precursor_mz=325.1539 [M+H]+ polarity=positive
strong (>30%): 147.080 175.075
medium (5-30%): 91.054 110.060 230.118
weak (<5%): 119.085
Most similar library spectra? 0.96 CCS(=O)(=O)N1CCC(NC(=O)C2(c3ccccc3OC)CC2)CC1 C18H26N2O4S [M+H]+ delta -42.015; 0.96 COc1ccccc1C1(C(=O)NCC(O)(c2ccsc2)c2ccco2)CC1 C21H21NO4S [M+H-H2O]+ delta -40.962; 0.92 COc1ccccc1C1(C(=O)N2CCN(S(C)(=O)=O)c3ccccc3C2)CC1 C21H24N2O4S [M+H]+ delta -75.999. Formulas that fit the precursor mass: C14H21ClN6O (+0.3 ppm), C19H20N2O3 (-2.4 ppm), C19H23ClF2 (+3.1 ppm), C12H25FN4OS2 (+3.8 ppm), C13H25ClN2O5 (+4.4 ppm); 22 CHNOPSFCl formulas within 5 ppm. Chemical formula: C19H20N2O3. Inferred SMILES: COc1ccccc1C1(C(=O)N2CC(Oc3ccncc3)C2)CC1. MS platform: Orbitrap ID-X. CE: NCE 30.
